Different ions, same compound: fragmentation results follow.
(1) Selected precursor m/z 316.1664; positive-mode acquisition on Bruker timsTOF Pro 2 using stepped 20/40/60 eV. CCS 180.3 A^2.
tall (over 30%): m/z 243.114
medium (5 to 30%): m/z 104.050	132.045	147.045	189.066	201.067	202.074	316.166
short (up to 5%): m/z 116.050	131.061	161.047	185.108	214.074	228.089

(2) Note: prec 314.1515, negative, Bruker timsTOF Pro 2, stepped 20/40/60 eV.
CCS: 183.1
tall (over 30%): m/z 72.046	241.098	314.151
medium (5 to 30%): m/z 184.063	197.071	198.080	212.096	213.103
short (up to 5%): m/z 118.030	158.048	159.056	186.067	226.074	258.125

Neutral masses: 315.1591 from 316.1664 as [M+H]+; 315.1588 from 314.1515 as [M-H]-.
Molecular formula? C17H21N3O3. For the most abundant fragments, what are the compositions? from the [M+H]+ precursor, 243.114 C14H15N2O2+; 202.074 C11H10N2O2+; 201.067 C11H9N2O2+; 189.066 C10H9N2O2+; 104.050 C7H6N+. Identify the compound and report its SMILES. CCCC(NC(=O)CC)c1nc(-c2ccc3c(c2)OCO3)c[nH]1.
